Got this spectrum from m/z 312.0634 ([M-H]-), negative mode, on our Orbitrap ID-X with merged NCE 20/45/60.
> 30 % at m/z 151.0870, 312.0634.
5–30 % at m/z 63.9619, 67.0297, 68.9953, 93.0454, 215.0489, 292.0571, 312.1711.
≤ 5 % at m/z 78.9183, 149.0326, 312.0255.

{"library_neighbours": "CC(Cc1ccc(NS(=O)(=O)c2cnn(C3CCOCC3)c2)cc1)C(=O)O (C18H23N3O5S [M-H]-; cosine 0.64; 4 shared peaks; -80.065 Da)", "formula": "C10H14F3N3O3S", "precursor_ion": "C10H13F3N3O3S-", "fragments": "292.0571 C10H12F2N3O3S-, 215.0489 C8H11N2O3S-, 151.0870 C8H11N2O-, 68.9953 CF3-, 67.0297 C3H3N2-", "neutral_losses": "FH (hydrogen fluoride) to 292.0571", "smiles": "O=S(=O)(NCC(F)(F)F)c1cnn(C2CCOCC2)c1"}
